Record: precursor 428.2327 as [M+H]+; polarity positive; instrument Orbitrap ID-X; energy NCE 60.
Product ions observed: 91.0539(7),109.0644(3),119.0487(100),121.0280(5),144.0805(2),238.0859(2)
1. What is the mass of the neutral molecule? 427.2260
2. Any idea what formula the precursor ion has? C27H30N3O2+
3. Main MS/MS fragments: 119.0487 C8H7O+, 91.0539 C7H7+
4. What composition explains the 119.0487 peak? C8H7O+
5. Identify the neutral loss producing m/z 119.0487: C19H23N3O
6. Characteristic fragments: 91.0539 = benzyl/tropylium
7. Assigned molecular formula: C27H29N3O2
8. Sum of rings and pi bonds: 15
9. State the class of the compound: Benzenoids > Benzene and substituted derivatives > Anilides
10. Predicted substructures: amide, tertiary amine, benzene ring
11. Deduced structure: Cc1ccccc1C(=O)Nc1ccc(C(=O)N2CCCC(N(C)C)c3ccccc32)cc1
12. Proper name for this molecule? Mozavaptan
